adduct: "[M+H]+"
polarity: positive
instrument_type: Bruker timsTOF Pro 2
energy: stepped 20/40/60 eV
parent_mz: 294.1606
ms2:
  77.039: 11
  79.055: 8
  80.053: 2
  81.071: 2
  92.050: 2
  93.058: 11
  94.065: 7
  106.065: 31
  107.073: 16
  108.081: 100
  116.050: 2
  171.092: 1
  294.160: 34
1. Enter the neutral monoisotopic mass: 293.1528
2. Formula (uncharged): C18H19N3O
3. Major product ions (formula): 108.081 C7H10N+; 107.073 C7H9N+; 106.065 C7H8N+; 93.058 C6H7N+; 77.039 C6H5+
4. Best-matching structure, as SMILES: Cc1cncc(CN2CCOC(c3cccc(C#N)c3)C2)c1
